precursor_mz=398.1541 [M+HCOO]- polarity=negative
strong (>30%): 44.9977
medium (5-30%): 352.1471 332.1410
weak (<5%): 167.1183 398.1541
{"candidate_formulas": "C19H25ClFNO2 (+0.3 ppm), C17H21F2N3O3 (+2.3 ppm), C15H18F3N7 (-4.8 ppm); 27 CHNOPSFCl formulas within 5 ppm", "formula": "C17H21F2N3O3", "fragments": "352.1471 C17H20F2N3O3-, 332.1410 C17H19FN3O3-, 167.1183 C9H15N2O-", "smiles": "O=C(NC1CC1)C1CCCN(C(=O)c2cccnc2OCC(F)F)C1", "instrument": "Orbitrap ID-X", "collision_energy": "merged NCE 15/20/60"}
